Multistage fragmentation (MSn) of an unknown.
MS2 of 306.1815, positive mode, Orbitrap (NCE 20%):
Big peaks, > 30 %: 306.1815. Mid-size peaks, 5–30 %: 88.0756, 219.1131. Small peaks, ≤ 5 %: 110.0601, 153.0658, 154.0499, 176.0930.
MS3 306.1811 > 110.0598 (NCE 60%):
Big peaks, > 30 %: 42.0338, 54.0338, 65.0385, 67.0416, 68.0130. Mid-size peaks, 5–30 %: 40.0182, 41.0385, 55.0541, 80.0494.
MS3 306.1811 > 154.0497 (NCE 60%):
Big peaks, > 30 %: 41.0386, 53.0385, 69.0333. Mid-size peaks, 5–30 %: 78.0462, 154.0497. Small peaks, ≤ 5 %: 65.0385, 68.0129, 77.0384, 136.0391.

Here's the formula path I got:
C16H24N3O3+ -(C10H16N2O2)-> C6H8NO+
Question: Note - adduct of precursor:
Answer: [M+H]+
Question: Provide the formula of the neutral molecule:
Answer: C16H23N3O3
Question: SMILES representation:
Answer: O=C(NCC1(N2CCOCC2)CCC1)c1cc(C2CC2)on1
